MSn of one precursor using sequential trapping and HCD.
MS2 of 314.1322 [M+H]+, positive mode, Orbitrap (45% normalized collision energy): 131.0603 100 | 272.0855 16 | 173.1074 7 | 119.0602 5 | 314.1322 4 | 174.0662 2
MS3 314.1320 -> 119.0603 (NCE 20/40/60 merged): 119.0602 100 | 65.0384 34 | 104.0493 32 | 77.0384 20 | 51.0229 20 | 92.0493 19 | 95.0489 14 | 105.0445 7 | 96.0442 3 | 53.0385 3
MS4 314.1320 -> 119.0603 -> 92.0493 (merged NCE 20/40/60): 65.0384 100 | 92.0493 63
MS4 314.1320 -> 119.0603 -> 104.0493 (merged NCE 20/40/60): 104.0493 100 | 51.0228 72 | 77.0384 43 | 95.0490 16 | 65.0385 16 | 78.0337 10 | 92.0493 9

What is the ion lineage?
C17H20N3OS+ -(C10H13NOS)-> C7H7N2+ -(CHN)-> C6H6N+
C17H20N3OS+ -(C10H13NOS)-> C7H7N2+ -(HN)-> C7H6N+
{"formula": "C17H19N3OS", "name": "N-{[1-(PROPAN-2-YL)-1H-1,3-BENZODIAZOL-5-YL]METHYL}-2-(THIOPHEN-3-YL)ACETAMIDE", "smiles": "CC(C)n1cnc2cc(CNC(=O)Cc3ccsc3)ccc21"}
